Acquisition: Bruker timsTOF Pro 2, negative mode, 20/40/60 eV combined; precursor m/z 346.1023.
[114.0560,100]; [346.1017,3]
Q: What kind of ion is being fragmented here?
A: [M-H]-
Q: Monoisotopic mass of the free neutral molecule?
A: 347.1093
Q: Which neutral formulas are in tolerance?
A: C14H16F3N3O4 (+0.8 ppm), C12H21N5O3S2 (+2.9 ppm), C15H23FNO3PS (-7.1 ppm), C22H15F2NO (-7.5 ppm); 81 CHNOPSFCl formulas within 10 ppm
Q: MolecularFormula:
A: C14H16F3N3O4
Q: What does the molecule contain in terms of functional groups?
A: carboxylic acid; urea; pyridine; pyrrolidine; trifluoromethyl
Q: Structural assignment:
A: O=C(O)C1CCN(C(=O)NCc2cccc(OCC(F)(F)F)n2)C1
